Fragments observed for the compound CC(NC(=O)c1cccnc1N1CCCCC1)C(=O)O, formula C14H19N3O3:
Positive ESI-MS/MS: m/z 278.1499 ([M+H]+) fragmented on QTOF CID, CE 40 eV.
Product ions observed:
major (30-100%):
189.103 [C11H13N2O+], 171.092 [C11H11N2+], 161.071 [C9H9N2O+], 133.076 [C8H9N2+]
moderate (5-30%):
156.069 [C10H8N2+], 147.092 [C9H11N2+], 147.056 [C8H7N2O+], 135.056 [C7H7N2O+], 92.050
minor (0-5%):
154.066, 145.077 [C9H9N2+], 119.061 [C7H7N2+]
CCS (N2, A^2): 163.5
